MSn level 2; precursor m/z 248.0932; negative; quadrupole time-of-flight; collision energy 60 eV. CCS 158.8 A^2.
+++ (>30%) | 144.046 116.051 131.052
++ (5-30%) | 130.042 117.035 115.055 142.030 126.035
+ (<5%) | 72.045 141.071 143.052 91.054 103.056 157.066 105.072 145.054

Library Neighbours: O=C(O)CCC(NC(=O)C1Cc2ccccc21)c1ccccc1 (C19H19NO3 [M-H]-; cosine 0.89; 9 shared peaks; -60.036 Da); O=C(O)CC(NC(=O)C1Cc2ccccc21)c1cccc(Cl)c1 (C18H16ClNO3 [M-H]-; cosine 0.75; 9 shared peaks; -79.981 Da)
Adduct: [M-H]-
Formula: C13H15NO4
Smiles: c12ccccc1CC2C(=O)NCC(C)(O)C(=O)O
